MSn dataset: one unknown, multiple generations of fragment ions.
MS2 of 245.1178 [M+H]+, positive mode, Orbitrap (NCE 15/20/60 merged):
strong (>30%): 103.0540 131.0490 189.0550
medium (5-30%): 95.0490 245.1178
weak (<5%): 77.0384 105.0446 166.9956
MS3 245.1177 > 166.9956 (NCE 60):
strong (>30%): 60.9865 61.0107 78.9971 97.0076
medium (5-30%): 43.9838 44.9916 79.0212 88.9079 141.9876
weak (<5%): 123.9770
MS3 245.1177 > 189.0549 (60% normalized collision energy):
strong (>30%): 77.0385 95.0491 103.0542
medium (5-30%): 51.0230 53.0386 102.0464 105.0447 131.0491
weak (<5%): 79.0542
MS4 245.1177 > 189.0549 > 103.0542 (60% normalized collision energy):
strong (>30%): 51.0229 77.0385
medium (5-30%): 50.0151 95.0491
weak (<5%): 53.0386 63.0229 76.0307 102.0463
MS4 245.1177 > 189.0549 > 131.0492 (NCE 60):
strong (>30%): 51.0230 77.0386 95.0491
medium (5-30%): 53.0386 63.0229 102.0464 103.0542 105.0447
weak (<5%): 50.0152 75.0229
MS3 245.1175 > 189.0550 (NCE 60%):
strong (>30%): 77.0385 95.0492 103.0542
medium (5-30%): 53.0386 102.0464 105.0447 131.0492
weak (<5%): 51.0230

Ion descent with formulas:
C15H17O3+ -(C4H8)-> C11H9O3+ -(C3H2O3)-> C8H7+
C15H17O3+ -(C4H8)-> C11H9O3+ -(C2H2O2)-> C9H7O+
1. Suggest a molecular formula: C15H16O3
2. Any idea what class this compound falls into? Coumarins and derivatives
3. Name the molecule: Osthole
4. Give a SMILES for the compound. COc1ccc2ccc(=O)oc2c1CC=C(C)C
5. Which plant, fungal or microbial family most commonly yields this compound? Apiaceae
